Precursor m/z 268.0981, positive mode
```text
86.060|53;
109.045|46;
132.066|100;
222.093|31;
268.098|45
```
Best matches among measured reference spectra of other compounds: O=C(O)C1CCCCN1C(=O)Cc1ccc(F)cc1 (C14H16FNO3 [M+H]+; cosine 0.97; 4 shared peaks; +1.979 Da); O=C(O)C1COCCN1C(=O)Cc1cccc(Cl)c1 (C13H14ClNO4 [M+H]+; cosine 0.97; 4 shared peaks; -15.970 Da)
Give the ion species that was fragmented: [M+H]+
Formula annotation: C13H14FNO4
Assigned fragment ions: 222.093 C12H13FNO2+; 132.066 C5H10NO3+; 109.045 C7H6F+; 86.060 C4H8NO+
Which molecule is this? 4-[2-(3-fluorophenyl)acetyl]morpholine-2-carboxylic acid
Canonical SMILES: O=C(O)C1CN(C(=O)Cc2cccc(F)c2)CCO1
Which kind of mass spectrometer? Bruker timsTOF Pro 2
Which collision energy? 20 eV
Collision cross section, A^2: 155.6
